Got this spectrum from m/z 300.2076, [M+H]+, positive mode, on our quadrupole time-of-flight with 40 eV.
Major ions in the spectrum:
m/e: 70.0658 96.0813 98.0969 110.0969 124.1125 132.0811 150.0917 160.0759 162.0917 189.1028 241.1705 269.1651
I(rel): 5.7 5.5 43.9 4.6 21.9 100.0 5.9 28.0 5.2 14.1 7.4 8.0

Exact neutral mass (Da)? 299.1998. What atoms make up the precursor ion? C18H26N3O+. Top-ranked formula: C18H25N3O. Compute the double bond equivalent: 8. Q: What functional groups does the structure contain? amide; tertiary amine; pyridine; pyrrolidine. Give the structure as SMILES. CN1C2CCC1CN(C(=O)c1ccc3c(n1)CCCC3)CC2.
